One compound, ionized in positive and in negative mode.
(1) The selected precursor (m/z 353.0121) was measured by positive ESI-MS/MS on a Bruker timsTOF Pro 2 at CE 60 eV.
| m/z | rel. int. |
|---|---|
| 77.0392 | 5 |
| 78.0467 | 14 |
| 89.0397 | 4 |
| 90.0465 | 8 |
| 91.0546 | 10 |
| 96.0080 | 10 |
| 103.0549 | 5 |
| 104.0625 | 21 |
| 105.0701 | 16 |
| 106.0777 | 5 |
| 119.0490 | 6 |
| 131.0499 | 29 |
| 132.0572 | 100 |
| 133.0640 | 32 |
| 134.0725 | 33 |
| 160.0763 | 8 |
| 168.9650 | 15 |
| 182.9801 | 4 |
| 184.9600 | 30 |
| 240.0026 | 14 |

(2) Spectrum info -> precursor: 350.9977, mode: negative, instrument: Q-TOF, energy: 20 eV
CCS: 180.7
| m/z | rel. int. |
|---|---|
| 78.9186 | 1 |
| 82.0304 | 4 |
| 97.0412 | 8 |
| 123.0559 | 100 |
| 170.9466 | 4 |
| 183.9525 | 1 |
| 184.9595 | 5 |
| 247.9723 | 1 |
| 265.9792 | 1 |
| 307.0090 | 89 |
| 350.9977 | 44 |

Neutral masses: 352.0048 from 353.0121 as [M+H]+; 352.0050 from 350.9977 as [M-H]-.
1. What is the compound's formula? C14H13BrN2O4
2. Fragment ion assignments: from the [M+H]+ precursor, 184.9600 C7H6BrO+, 134.0725 C9H10O+, 132.0572 C9H8O+, 131.0499 C9H7O+, 104.0625 C8H8+
3. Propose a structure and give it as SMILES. o1cc(C(=O)O)nc1CN1CCOc2cc(Br)ccc2C1
